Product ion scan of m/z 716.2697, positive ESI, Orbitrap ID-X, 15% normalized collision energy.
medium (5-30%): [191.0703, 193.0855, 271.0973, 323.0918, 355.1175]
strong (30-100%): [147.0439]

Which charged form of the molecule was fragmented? [M+NH4]+. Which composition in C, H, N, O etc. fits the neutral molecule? C39H38O12. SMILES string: C(=Cc1ccc(O)cc1)C(=O)OCC=Cc1cc(OC)c(OC(COC(=O)C=Cc2ccc(O)cc2)C(O)c2ccc(O)c(OC)c2)c(OC)c1. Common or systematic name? Dadahol A. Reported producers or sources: Artocarpus lacucha, Artocarpus dadah.
